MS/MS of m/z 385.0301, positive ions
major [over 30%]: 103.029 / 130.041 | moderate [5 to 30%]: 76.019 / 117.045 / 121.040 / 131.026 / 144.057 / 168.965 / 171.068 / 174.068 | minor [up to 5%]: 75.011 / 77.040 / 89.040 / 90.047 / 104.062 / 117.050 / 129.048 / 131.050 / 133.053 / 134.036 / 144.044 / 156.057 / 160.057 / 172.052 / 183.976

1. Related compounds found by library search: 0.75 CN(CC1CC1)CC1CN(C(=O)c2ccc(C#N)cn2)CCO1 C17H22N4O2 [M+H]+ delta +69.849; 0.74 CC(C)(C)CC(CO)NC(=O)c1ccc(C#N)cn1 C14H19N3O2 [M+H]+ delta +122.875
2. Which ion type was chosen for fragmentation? [M+H]+
3. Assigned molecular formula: C17H13BrN4O2
4. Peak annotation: 171.068 C9H7N4+; 168.965 C7H6Br+; 144.057 C8H6N3+; 130.041 C7H4N3+; 103.029 C6H3N2+
5. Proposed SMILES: N#Cc1ccc(C(=O)N2CCNC(=O)C2c2ccc(Br)cc2)nc1
6. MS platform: Bruker timsTOF Pro 2
7. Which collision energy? 60 eV
8. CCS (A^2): 185.4
